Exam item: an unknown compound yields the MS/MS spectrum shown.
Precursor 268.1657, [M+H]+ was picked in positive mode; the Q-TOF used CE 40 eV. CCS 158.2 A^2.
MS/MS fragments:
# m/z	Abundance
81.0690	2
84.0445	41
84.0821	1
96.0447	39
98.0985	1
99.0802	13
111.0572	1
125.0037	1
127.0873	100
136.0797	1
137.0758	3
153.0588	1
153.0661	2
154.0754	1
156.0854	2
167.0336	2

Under [M+H]+, neutral M equals 268.1657 - 1.0073 = 267.1584 Da.
There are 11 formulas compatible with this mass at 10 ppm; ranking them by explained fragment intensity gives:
C13H21N3O3 +0.5 ppm, 96%
C7H22N7O2P +4.4 ppm, 76%
C11H20F3N3O +9.6 ppm, 76%
C11H18FN7 -8.8 ppm, 47%
C11H23F2N3S +1.3 ppm, 10%
Given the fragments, C13H21N3O3 is the most plausible formula (+0.5 ppm; RDBE 5).
Breaking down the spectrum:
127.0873 C6H11N2O+, loss of C7H11NO2
99.0802 C6H11O+, loss of C7H11N3O2
96.0447 C5H6NO+, loss of C8H16N2O2
84.0445 C4H6NO+, loss of C9H16N2O2
Suggested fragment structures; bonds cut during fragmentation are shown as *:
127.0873 *N(C)Cc1cc(C)on1
99.0802 *C(C)C1CCCO1
96.0447 *Cc1cc(C)on1
84.0445 *c1cc(C)on1
Answer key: 3-methyl-3-[(5-methyl-1,2-oxazol-3-yl)methyl]-1-[1-(oxolan-2-yl)ethyl]urea (C13H21N3O3); SMILES Cc1cc(CN(C)C(=O)NC(C)C2CCCO2)no1
